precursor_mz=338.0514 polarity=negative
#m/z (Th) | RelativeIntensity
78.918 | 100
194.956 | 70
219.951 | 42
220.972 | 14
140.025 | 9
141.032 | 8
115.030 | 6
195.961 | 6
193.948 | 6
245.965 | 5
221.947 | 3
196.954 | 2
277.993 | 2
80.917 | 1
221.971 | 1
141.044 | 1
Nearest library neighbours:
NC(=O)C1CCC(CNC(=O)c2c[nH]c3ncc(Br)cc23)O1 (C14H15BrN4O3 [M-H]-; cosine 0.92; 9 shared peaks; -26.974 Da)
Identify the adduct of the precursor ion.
[M-H]-
Suggest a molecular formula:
C14H18BrN3O2
Functional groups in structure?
amide; alcohol; pyridine; aryl bromide
Annotated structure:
c12ncc(Br)cc1c(C(=O)NC(C)(CO)CCC)c[nH]2
Which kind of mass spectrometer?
Bruker timsTOF Pro 2
Collision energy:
60 eV
CCS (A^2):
173.0
